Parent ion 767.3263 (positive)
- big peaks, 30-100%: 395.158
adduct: [2M+Na]+
neutral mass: 372.1685
formula: C20H24N2O5
instrument: Bruker timsTOF Pro 2
collision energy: 40 eV
ccs: 280.1
